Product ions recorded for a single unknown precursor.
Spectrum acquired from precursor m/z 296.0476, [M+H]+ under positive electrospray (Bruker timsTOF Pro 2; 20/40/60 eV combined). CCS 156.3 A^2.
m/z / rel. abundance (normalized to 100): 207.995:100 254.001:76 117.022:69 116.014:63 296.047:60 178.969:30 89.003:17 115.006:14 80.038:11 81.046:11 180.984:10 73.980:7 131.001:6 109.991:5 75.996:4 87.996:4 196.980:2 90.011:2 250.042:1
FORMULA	C9H14ClN3O4S
SMILES	OC(=O)CN(C(C)C)S(=O)(=O)c1c(Cl)cnn1C
